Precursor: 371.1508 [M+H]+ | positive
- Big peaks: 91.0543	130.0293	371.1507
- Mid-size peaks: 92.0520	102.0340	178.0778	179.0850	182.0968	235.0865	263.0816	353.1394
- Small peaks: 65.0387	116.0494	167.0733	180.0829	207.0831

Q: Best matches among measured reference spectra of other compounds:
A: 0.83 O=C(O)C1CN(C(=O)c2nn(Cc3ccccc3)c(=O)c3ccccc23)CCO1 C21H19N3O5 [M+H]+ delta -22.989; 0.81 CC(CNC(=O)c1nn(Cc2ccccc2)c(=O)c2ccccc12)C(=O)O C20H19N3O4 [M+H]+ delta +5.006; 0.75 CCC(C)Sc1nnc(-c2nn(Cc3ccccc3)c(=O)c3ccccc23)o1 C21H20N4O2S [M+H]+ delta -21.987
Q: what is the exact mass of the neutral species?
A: 370.1430
Q: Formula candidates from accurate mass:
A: C19H27FO2S2 (-0.3 ppm), C22H18N4O2 (+1.5 ppm), C12H16F2N10O2 (+2.6 ppm), C11H20F2N6O6 (+6.2 ppm); 91 CHNOPSFCl formulas within 10 ppm
Q: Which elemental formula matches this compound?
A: C22H18N4O2
Q: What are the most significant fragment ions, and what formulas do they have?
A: 353.1394 C22H17N4O+; 263.0816 C16H11N2O2+; 235.0865 C15H11N2O+; 130.0293 C8H4NO+; 91.0543 C7H7+
Q: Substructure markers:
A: 91.0543 = benzyl/tropylium
Q: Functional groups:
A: amide, benzene ring, pyridine
Q: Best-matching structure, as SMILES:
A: O=C(NCc1ccccn1)c1nn(Cc2ccccc2)c(=O)c2ccccc12
Q: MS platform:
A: Bruker timsTOF Pro 2
Q: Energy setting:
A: 20/40/60 eV combined
Q: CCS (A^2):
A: 191.6
